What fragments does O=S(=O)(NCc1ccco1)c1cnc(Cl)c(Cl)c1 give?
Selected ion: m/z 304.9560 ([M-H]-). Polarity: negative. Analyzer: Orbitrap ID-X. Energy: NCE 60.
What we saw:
{"mass": [161.9520,160.9676,145.9567,67.0186,64.9699,63.9620], "intensity": [53,181,999,142,877,347]}
